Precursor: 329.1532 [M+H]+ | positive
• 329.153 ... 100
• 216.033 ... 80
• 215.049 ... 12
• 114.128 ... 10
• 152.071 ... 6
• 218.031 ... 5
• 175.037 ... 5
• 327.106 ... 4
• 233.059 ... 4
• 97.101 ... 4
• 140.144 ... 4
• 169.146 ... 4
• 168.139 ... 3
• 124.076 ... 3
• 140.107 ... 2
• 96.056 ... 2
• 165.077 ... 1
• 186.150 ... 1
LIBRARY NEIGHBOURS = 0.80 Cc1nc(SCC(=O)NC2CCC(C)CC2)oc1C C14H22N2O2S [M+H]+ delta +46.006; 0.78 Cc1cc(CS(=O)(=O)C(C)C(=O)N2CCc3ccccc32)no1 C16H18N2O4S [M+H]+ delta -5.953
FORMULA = C15H24N2O4S
FRAGMENTS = 233.059 C8H13N2O4S+; 216.033 C8H10NO4S+; 215.049 C8H11N2O3S+; 169.146 C10H19NO+; 140.144 C9H18N+; 114.128 C7H16N+; 97.101 C7H13+
GROUPS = amide; sulfone
SMILES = Cc1cc(CS(=O)(=O)C(C)C(=O)NCC2CCCCC2)no1
INSTRUMENT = Bruker timsTOF Pro 2
COLLISION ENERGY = 20 eV
CCS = 178.2
